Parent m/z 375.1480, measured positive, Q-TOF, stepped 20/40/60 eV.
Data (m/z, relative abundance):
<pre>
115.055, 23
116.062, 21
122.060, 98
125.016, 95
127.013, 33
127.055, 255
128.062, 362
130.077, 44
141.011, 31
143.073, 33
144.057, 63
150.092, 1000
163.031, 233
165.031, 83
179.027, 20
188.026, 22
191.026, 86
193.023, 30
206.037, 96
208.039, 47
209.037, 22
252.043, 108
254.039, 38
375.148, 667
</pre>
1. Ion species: [M+H]+
2. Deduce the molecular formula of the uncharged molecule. C20H23ClN2O3
3. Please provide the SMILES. CCn1c(C)cc(C(=O)N2CC(C(=O)O)C(c3ccc(Cl)cc3)C2)c1C
4. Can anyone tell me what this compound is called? (3S,4R)-4-(4-chlorophenyl)-1-(1-ethyl-2,5-dimethyl-1H-pyrrole-3-carbonyl)pyrrolidine-3-carboxylic acid
